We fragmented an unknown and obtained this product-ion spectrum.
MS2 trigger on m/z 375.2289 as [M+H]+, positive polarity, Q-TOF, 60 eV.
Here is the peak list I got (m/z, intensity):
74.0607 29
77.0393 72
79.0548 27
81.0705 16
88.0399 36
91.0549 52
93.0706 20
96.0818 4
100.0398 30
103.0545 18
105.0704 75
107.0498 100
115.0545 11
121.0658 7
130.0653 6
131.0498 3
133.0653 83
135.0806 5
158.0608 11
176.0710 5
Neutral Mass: 374.2206
Precursor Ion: C21H31N2O4+
Diagnostic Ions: 91.0549 = benzyl/tropylium; 77.0393 = phenyl
Formula: C21H30N2O4
Rdbe: 8
Smiles: CCOc1ccc(C2CC2NC(=O)N2CCOC3(CCOCC3)CC2)cc1
